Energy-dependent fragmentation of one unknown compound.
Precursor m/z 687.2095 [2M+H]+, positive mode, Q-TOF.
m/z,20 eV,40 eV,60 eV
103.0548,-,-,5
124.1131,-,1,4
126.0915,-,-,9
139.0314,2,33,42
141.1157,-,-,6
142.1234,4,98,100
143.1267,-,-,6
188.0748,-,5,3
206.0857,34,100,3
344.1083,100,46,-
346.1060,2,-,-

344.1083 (C16H23ClNO3S+) rules the low-energy spectrum, and 142.1234 (C8H16NO+) rules the high-energy one.
Question: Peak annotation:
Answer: 344.1083 C16H23ClNO3S+, 206.0857 C8H16NO3S+, 142.1234 C8H16NO+, 139.0314 C8H8Cl+
Question: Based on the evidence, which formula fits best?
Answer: C16H22ClNO3S
Question: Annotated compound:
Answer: 2-[1-(4-chlorophenyl)ethanesulfonyl]-1-(4-methylpiperidin-1-yl)ethan-1-one
Question: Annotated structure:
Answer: CC1CCN(C(=O)CS(=O)(=O)C(C)c2ccc(Cl)cc2)CC1
